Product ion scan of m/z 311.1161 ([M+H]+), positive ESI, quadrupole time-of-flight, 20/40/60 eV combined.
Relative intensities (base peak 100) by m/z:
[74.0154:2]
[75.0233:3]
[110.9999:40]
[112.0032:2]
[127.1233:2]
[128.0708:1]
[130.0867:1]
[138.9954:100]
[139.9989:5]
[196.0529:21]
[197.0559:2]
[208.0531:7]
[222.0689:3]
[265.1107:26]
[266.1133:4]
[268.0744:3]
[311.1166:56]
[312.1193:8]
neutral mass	310.1084
precursor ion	C15H20ClN2O3+
fragments	265.1107 C14H18ClN2O+, 138.9954 C7H4ClO+, 110.9999 C6H4Cl+
neutral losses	CH2O2 (formic acid (or H2O + CO)) to 265.1107
formula	C15H19ClN2O3
rdbe	7
groups	carboxylic acid; amide; tertiary amine; benzene ring; aryl chloride
smiles	CC(C(=O)O)N1CCCN(C(=O)c2ccccc2Cl)CC1
